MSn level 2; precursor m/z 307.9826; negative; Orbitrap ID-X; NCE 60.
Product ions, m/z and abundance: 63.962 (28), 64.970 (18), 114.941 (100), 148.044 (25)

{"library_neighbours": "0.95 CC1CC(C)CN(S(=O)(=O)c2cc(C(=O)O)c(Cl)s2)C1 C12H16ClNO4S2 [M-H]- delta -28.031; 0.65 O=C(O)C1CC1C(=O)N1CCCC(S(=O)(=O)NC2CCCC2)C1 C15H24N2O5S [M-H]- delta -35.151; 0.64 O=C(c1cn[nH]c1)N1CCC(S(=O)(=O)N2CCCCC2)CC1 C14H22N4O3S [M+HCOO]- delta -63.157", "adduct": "[M-H]-", "candidate_formulas": "C8H6ClF2N5O2S (0.0 ppm), C10H12ClNO4S2 (+0.8 ppm), C10H10Cl2FN3OS (-2.2 ppm); 30 CHNOPSFCl formulas within 5 ppm", "formula": "C10H12ClNO4S2", "fragments": "148.044 C5H10NO2S-; 114.941 C4ClS-; 64.970 HO2S-; 63.962 O2S-", "smiles": "C1CCCCN1S(=O)(=O)c1cc(C(=O)O)c(Cl)s1"}
